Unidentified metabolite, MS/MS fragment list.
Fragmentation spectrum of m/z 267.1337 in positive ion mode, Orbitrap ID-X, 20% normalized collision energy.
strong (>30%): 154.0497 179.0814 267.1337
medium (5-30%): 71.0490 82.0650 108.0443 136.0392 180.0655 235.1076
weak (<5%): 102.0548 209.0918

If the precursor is [M+H]+, then M = 267.1337 - 1.0073 = 266.1264 Da.
My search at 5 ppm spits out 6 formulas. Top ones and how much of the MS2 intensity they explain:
C11H20F2N2OS -0.1 ppm, 56%
C13H18N2O4 -0.9 ppm, 100%
C8H19ClN6O2 +2.3 ppm, 44%
C7H19N6O3P +3.0 ppm, 45%
C14H19FN2S +4.2 ppm, 3%
Since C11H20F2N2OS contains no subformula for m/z 179.0814, and C13H18N2O4 yields C9H11N2O2+, the latter is preferred.
Taking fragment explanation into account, C13H18N2O4 ranks highest (-0.9 ppm; RDBE 6).
Diagnostic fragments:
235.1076 C12H15N2O3+, loss of methanol (CH4O)
180.0655 C9H10NO3+, loss of morpholine (C4H9NO)
179.0814 C9H11N2O2+, loss of C4H8O2
136.0392 C7H6NO2+, loss of C6H13NO2
108.0443 C6H6NO+, loss of C7H13NO3
Cleavage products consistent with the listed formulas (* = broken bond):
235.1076 *CC1CN(C(=O)c2ncoc2C2CC2)CCO1
136.0392 *C(=O)c1ncoc1C1CC1
108.0443 *c1ncoc1C1CC1
What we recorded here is 4-(5-cyclopropyl-1,3-oxazole-4-carbonyl)-2-(methoxymethyl)morpholine, with formula C13H18N2O4 and SMILES COCC1CN(C(=O)c2ncoc2C2CC2)CCO1.
